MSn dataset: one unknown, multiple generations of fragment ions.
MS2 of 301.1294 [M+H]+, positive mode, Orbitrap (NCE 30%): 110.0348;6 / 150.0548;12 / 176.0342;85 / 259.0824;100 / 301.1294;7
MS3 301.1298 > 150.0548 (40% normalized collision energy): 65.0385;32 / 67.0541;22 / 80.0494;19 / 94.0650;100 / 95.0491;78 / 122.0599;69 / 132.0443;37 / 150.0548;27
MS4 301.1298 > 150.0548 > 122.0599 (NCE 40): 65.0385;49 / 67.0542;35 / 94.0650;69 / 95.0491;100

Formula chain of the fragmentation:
C15H17N4O3+ -(C7H9N3O)-> C8H8NO2+ -(CO)-> C7H8NO+
What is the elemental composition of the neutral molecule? C15H16N4O3
What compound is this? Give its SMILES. CC(C)n1cc(NC(=O)c2ccc3c(c2)NC(=O)CO3)cn1
